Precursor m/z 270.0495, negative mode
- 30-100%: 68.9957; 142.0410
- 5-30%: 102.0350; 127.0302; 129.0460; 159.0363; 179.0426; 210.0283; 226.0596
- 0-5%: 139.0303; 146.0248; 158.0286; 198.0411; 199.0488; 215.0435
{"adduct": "[M-H]-", "candidate_formulas": "C11H8F3N3O2 (-0.3 ppm), C6H14FN5O2S2 (-1.9 ppm), C9H13N5OS2 (+2.3 ppm), C7H15FN3O3PS (+4.4 ppm); 18 CHNOPSFCl formulas within 5 ppm", "formula": "C11H8F3N3O2", "precursor_ion": "C11H7F3N3O2-", "fragments": "210.0283 C9H3F3N3-; 179.0426 C9H5F2N2-; 159.0363 C9H4FN2-; 142.0410 C8H4N3-; 68.9957 CF3-", "smiles": "O=C(O)CNc1nc(C(F)(F)F)nc2ccccc12", "instrument": "Orbitrap ID-X", "collision_energy": "NCE 60%"}
